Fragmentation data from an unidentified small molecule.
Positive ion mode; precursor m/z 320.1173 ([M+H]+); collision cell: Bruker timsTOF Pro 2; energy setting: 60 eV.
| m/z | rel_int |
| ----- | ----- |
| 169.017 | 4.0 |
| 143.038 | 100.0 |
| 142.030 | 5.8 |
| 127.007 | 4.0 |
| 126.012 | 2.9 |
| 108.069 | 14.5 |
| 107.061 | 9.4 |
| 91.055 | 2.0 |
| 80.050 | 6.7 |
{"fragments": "143.038 C6H8ClN2+, 108.069 C6H8N2+, 107.061 C6H7N2+", "diagnostic_ions": "91.055 = benzyl/tropylium", "formula": "C16H18ClN3O2", "rdbe": "9", "groups": "alcohol; urea; benzene ring; pyridine; aryl chloride", "name": "3-(3-chloro-2-methylpyridin-4-yl)-1-[(2S)-1-hydroxy-3-phenylpropan-2-yl]urea", "smiles": "Cc1nccc(NC(=O)NC(CO)Cc2ccccc2)c1Cl"}
